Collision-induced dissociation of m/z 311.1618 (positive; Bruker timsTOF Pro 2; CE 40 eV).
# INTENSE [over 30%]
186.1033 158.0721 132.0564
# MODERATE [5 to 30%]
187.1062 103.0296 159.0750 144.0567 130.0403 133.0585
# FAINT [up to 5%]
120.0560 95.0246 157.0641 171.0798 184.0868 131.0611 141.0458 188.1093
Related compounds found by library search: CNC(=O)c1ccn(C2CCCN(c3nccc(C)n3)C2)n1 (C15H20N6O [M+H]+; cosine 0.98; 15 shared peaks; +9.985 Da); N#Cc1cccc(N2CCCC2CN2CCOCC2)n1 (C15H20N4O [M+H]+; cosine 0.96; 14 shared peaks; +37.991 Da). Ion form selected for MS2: [M+H]+. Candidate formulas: C16H18N6O (+1.0 ppm), C8H19F5N6O (+1.5 ppm), C15H28ClFOS (+3.8 ppm); 31 CHNOPSFCl formulas within 10 ppm. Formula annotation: C16H18N6O. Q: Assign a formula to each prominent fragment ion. 186.1033 C11H12N3+; 158.0721 C9H8N3+; 144.0567 C8H6N3+; 132.0564 C7H6N3+; 130.0403 C7H4N3+; 120.0560 C6H6N3+; 103.0296 C6H3N2+; 95.0246 C4H3N2O+. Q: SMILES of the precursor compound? CNC(=O)c1ccn(C2CCCN(c3ccc(C#N)cn3)C2)n1.
